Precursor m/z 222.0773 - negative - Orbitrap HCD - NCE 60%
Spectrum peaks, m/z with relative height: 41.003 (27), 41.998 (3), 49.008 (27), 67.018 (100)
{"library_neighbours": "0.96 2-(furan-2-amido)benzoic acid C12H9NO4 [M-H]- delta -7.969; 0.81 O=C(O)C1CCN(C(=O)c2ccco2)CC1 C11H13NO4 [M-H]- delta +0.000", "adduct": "[M-H]-", "neutral_mass": "223.0845", "formula": "C11H13NO4", "fragments": "67.018 C4H3O-; 49.008 C4H-; 41.003 C2HO-", "smiles": "O=C(O)C1CCCN(C(=O)c2ccco2)C1"}
